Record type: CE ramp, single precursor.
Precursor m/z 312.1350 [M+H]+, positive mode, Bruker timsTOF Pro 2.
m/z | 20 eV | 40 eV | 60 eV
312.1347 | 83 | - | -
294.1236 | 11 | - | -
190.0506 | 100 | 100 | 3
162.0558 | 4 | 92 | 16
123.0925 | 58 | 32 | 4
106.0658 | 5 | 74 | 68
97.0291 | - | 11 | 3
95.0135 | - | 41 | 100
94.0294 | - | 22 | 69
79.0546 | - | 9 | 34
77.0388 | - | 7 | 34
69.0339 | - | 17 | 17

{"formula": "C17H17N3O3", "smiles": "Cc1cccc(CNC(=O)Cc2nc(-c3ccco3)oc2C)n1"}
